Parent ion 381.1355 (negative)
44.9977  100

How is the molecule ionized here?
[M+HCOO]-
Which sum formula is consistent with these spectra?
C14H20N6O2S
Groups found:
sulfonamide; imidazole; pyrimidine
Tentative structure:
CN(CC1CN(c2ncnc3ncn(C)c23)C1)S(=O)(=O)C1CC1
Exam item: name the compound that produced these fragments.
N-methyl-N-{[1-(7-methyl-7H-purin-6-yl)azetidin-3-yl]methyl}cyclopropanesulfonamide
Which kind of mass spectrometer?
Orbitrap ID-X
CE:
15% (normalized)
